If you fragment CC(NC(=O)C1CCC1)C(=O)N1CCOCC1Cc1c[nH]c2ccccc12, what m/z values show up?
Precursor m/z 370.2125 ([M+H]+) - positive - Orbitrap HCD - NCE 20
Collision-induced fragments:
86.0600 297
126.0914 66
132.0808 115
154.0863 135
217.1339 999
